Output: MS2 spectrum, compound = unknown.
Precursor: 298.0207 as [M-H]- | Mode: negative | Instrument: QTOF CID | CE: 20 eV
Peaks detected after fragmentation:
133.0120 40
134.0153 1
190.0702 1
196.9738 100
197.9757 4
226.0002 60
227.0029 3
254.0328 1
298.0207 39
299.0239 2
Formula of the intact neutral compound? C12H13NO4S2. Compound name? 2-(N-methyl-1-benzothiophene-3-sulfonamido)propanoic acid. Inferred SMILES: CC(C(=O)O)N(C)S(=O)(=O)c1csc2ccccc12.
